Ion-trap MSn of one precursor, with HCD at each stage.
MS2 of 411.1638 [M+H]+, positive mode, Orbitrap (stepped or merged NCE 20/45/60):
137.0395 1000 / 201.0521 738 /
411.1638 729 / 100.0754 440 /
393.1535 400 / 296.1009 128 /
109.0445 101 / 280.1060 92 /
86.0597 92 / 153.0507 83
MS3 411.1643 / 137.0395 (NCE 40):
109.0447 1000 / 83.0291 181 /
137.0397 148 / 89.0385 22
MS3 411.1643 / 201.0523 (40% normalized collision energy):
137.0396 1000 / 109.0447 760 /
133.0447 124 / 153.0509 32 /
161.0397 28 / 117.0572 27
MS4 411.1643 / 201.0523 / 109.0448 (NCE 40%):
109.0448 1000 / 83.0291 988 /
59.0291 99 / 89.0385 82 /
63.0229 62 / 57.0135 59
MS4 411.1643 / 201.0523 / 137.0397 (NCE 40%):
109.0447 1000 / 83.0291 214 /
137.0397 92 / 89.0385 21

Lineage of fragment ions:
C19H22F3N4O3+, minus C9H14N4O2 gives C10H8F3O+
From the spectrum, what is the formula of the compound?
C19H21F3N4O3
Assigned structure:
O=C(Nc1ccn(CC(=O)N2CCOCC2)n1)c1ccccc1CCC(F)(F)F
